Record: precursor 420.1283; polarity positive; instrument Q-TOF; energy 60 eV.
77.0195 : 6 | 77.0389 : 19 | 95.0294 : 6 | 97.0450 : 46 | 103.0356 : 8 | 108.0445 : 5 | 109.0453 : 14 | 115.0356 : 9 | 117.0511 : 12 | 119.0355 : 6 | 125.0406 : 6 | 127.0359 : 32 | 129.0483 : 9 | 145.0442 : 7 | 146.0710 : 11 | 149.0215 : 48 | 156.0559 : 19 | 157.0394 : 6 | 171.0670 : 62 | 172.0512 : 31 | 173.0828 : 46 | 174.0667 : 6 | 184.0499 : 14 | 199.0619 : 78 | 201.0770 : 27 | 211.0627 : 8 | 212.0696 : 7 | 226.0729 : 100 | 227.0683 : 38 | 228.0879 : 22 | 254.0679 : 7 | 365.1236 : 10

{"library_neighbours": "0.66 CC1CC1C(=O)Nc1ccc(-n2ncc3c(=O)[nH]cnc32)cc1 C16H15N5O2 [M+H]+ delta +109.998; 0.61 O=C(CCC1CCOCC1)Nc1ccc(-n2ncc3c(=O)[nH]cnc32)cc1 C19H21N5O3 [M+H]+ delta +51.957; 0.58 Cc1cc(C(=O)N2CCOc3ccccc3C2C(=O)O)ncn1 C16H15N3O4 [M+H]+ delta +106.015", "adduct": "[M+H]+", "neutral_mass": "419.1205", "formula": "C19H16F3N5O3", "precursor_ion": "C19H17F3N5O3+", "groups": "amide; benzene ring; pyrazole; pyrimidine; trifluoromethyl", "smiles": "O=C(Nc1ccc(-n2ncc3c(=O)[nH]cnc32)cc1)C1C2CCC(O2)C1C(F)(F)F"}
